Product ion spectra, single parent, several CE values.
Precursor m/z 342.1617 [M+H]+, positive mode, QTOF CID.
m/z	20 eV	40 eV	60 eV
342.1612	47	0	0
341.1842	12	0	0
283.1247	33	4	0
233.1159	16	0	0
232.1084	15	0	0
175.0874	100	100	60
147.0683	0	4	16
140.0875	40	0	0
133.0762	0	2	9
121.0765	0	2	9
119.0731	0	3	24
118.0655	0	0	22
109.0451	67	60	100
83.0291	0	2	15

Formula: C19H20FN3O2
Smiles: CN(Cc1ccc(F)cc1)C(=O)CNc1ccc2c(c1)NC(=O)CC2
